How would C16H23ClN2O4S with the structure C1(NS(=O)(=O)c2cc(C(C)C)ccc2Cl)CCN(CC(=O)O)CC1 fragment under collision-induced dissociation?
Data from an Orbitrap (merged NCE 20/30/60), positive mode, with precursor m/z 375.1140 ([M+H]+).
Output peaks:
{142.0860, 100} | {375.1139, 38} | {88.0390, 38} | {55.0540, 23} | {96.0805, 22} | {114.0911, 9} | {60.0442, 9} | {44.0494, 7} | {83.0727, 7} | {68.0492, 5} | {114.0547, 5} | {42.0337, 5} | {70.0649, 3} | {111.0913, 3} | {69.0696, 3} | {329.1086, 3} | {85.0645, 3}
